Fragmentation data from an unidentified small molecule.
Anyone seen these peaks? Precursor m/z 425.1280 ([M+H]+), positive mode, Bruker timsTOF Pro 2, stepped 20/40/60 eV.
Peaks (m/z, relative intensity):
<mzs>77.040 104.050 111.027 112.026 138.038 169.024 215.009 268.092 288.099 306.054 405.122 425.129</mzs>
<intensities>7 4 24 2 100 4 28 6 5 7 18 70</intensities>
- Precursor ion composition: C19H23F2N4OS2+
- Mass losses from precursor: FH (hydrogen fluoride) to 405.122
- Formula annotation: C19H22F2N4OS2
- Molecular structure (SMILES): CCCCN(C(=O)c1cc2c(C(F)F)nn(C)c2s1)C1CCc2ncsc2C1
